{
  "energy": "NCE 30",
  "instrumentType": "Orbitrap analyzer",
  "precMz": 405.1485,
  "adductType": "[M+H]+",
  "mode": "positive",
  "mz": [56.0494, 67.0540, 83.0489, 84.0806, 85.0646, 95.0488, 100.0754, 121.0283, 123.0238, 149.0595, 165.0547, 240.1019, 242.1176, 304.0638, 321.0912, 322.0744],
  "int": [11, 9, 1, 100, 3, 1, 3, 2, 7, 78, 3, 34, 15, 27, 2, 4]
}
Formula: C20H24N2O5S
Smiles: CCOc1cccc(C(=O)Nc2ccc(S(=O)(=O)NCC3CCCO3)cc2)c1
